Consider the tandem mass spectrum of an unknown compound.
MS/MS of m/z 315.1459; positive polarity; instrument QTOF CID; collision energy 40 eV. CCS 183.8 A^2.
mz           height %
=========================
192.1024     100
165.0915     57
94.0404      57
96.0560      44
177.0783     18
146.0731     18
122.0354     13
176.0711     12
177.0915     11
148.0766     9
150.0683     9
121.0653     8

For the [M+H]+ case the neutral comes to 315.1459 - 1.0073 = 314.1386 Da.
Considering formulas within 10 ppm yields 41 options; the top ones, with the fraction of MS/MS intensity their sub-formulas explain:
C9H18N10OS +0.2 ppm, 100%
C13H19FN4O4 -1.3 ppm, 100%
C16H18N4O3 +2.3 ppm, 100%
C14H23N2O4P -2.9 ppm, 100%
C11H19ClN8O +5.1 ppm, 100%
Equal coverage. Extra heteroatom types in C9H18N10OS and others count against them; C16H18N4O3 stands (+2.3 ppm, RDBE 10).
Identify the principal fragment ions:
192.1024 C11H14NO2+, loss of C5H5N3O
177.0783 C8H9N4O+, loss of C8H10O2
165.0915 C10H13O2+, loss of C6H6N4O
146.0731 C8H8N3+, loss of C8H11NO3
122.0354 C5H4N3O+, loss of C11H15NO2
96.0560 C4H6N3+, loss of C12H13NO3
94.0404 C4H4N3+, loss of C12H15NO3
Result: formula C16H18N4O3, SMILES COc1cc2c(cc1OC)CN(C(=O)c1nccnc1N)CC2
